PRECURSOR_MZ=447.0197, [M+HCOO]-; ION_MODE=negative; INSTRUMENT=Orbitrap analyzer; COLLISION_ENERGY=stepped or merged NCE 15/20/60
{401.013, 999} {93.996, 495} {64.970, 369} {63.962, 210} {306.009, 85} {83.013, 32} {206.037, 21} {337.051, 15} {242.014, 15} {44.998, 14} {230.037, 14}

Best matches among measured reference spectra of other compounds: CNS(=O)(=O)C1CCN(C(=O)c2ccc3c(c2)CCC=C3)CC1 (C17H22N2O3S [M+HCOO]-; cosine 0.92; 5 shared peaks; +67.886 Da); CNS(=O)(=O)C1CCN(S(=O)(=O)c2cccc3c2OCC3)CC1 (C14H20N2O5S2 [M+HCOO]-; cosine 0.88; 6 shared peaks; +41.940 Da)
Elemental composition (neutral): C16H16Cl2N2O4S
Which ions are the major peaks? 401.013 C16H15Cl2N2O4S-, 306.009 C15H10Cl2NO2-, 93.996 CH4NO2S-, 64.970 HO2S-, 63.962 O2S-
Any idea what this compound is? 4-(5,7-dichloro-1,2,3,4-tetrahydroisoquinoline-2-carbonyl)-N,5-dimethylfuran-2-sulfonamide
Can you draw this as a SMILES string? CNS(=O)(=O)c1cc(C(=O)N2CCc3c(Cl)cc(Cl)cc3C2)c(C)o1
